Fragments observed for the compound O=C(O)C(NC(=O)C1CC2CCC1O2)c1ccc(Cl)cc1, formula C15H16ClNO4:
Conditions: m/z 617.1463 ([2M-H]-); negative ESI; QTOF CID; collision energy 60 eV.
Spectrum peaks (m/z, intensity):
264.080 100 C14H15ClNO2-
246.069 45 C14H13ClNO-
244.053 14 C14H11ClNO-
236.085 7 C13H15ClNO-
220.053 17 C12H11ClNO-
208.054 17 C11H11ClNO-
166.007 7 C8H5ClNO-
138.011 6 C7H5ClN-
CCS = 244.4
